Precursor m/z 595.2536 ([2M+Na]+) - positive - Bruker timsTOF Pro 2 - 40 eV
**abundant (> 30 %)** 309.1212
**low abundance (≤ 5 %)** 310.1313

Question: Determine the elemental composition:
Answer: C16H18N2O3
Question: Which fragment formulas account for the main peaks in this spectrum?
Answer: 309.1212 C16H18N2NaO3+
Question: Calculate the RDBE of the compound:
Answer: 9
